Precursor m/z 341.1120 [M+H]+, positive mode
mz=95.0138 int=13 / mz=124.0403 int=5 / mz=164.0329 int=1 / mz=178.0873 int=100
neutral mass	340.1035
candidate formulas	C9H15F3N8OS (+1.6 ppm), C14H12F4N6 (-3.6 ppm), C16H15F3N2O3 (+3.7 ppm), C14H23F2O3PS (-7.7 ppm); 86 CHNOPSFCl formulas within 10 ppm
formula	C16H15F3N2O3
precursor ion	C16H16F3N2O3+
name	2-{[1-(furan-2-carbonyl)piperidin-4-yl]oxy}-5-(trifluoromethyl)pyridine
smiles	O=C(c1ccco1)N1CCC(Oc2ccc(C(F)(F)F)cn2)CC1
instrument	Bruker timsTOF Pro 2
collision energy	20 eV
